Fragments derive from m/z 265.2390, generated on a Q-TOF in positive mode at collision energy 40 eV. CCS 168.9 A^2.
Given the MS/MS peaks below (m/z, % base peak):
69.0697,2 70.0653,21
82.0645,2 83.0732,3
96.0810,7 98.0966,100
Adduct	[M+H]+
Formula	C15H28N4
Smiles	CCc1c(NC2CCN(C)CC2)cnn1CC(C)C
